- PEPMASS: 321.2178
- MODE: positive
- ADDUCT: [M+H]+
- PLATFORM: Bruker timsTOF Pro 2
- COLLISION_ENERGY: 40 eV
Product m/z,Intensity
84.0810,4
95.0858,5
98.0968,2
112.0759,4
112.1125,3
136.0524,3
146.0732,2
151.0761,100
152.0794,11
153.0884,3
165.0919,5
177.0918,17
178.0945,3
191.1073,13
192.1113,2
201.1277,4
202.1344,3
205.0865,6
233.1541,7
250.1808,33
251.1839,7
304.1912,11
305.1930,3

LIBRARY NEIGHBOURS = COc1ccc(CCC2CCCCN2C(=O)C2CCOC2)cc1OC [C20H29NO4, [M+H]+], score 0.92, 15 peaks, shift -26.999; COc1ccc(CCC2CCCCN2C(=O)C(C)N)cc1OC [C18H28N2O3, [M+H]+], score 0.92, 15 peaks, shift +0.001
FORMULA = C18H28N2O3
PRECURSOR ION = C18H29N2O3+
SMILES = COc1ccc(CCC2CCCCN2C(=O)CCN)cc1OC
NAME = 3-amino-1-{2-[2-(3,4-dimethoxyphenyl)ethyl]piperidin-1-yl}propan-1-one
